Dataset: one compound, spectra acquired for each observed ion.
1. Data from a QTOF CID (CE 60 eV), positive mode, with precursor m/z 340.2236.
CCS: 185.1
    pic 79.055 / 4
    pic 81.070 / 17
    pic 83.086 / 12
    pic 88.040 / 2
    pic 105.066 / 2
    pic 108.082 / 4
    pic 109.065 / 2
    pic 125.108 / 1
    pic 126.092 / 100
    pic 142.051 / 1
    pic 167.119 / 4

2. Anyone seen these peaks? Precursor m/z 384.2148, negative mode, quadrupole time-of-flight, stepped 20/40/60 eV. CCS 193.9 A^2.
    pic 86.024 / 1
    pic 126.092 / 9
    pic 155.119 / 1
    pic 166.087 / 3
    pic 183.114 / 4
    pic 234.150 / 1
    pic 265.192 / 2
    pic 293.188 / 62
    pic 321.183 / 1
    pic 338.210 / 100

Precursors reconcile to 339.2163 from 340.2236 as [M+H]+, 339.2166 from 384.2148 as [M+HCOO]-.
FORMULA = C17H29N3O4
FRAGMENTS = from the [M+H]+ precursor, 167.119 C9H15N2O+; 126.092 C7H12NO+; 108.082 C7H10N+; 83.086 C6H11+; 81.070 C6H9+
SMILES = NC(=O)C(O)CNC(=O)C1CCC(NC(=O)CC2CCCC2)CC1
